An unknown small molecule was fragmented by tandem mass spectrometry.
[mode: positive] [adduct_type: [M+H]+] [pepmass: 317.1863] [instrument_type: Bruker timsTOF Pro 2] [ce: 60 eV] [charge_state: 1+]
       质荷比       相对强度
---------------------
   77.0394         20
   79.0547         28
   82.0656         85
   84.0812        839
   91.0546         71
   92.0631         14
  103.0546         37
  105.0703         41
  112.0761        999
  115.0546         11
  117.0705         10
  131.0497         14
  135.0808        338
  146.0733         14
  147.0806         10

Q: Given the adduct [M+H]+, what is the neutral mass? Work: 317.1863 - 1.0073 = 316.1790 Da.
Taking C18H24N2O3 from the 24 candidates at 10 ppm (+1.0 ppm error, RDBE 8).
How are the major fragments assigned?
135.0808 C9H11O+, loss of C9H14N2O2
112.0761 C6H10NO+, loss of C12H15NO2
105.0703 C8H9+, loss of C10H16N2O3
103.0546 C8H7+, loss of C10H18N2O3
91.0546 C7H7+, loss of C11H18N2O3; benzyl/tropylium
84.0812 C5H10N+, loss of C13H15NO3; tetrahydropyridinium (piperidine type)
82.0656 C5H8N+, loss of C13H17NO3
Compound: C1CCc2ccc(OC)cc2N(C(=O)C2CCCC(=O)N2C)C1; Formula: C18H24N2O3
